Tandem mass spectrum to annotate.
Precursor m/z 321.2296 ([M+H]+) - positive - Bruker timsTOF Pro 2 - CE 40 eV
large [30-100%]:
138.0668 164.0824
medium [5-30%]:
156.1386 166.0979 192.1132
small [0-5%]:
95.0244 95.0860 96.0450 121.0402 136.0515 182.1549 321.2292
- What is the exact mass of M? 320.2212
- State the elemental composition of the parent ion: C17H29N4O2+
- Fragment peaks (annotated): 166.0979 C8H12N3O+, 164.0824 C8H10N3O+, 138.0668 C6H8N3O+
- Identify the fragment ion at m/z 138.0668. C6H8N3O+
- Anyone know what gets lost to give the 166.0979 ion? C9H17NO
- Which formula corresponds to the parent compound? C17H28N4O2
- What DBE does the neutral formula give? 6
- Which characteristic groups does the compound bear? tertiary amine, aniline nitrogen, piperazine, pyrimidine
- Best-matching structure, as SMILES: C1CC(CN2CCN(c3nccc(OCC)n3)CC2)OC1(C)C
